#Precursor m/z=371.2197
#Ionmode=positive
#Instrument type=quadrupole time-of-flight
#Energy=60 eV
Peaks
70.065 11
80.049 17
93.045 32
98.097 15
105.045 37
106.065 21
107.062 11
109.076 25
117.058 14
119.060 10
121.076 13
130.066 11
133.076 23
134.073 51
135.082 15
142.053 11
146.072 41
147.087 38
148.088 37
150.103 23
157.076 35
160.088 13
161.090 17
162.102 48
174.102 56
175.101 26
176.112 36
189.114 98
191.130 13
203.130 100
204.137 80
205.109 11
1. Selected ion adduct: [M+H]+
2. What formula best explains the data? C19H26N6O2
3. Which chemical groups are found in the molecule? amide; tertiary amine; aniline nitrogen; pyrrolidine; pyrimidine
4. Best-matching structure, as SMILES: n1c(C(=O)N2CCc3nocc3C2)nc(C)c(C)c1N1CCC(N(C)C)C1
